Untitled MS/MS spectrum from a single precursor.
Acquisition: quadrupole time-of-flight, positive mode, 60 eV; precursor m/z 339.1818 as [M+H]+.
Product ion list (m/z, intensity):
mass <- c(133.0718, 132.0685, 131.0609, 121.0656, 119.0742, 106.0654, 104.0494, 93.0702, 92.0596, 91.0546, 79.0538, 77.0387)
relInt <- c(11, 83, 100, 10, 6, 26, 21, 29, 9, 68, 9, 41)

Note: [M+H]+ assumed; M = 339.1818 - 1.0073 = 338.1745 Da.
Tolerance 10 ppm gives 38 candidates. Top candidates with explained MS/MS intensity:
C19H22N4O2 +0.7 ppm, 100%
C16H23FN4O3 -2.6 ppm, 100%
C12H19FN10O +5.3 ppm, 98%
C16H26N4O2S -9.2 ppm, 100%
Rather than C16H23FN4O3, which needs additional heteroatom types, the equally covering C19H22N4O2 is selected (+0.7 ppm, RDBE 11).
Observed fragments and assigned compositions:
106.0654 C7H8N+, loss of C12H15N3O2
104.0494 C7H6N+, loss of C12H17N3O2
93.0702 C7H9+, loss of C12H14N4O2
91.0546 C7H7+, loss of C12H16N4O2; benzyl/tropylium
77.0387 C6H5+, loss of C13H18N4O2; phenyl
Confirmed: CC(C)OCc1ccc(CNC(=O)Cn2nnc3ccccc32)cc1 (C19H22N4O2).
A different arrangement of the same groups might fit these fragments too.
